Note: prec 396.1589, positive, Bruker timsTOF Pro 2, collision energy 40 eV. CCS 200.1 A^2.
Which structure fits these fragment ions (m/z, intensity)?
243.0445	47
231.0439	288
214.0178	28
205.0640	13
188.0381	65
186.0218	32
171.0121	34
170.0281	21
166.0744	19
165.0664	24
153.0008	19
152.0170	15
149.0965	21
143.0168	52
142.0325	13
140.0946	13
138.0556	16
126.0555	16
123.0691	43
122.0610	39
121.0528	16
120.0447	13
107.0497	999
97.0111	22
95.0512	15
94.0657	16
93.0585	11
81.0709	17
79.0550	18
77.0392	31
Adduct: [M+H]+
Formula: C18H25N3O5S
Groups: amide; sulfone; urea; benzene ring
Smiles: C1(C(N)=O)CCS(=O)(=O)C12CN(C(=O)NCc1ccc(OC(C)C)cc1)C2
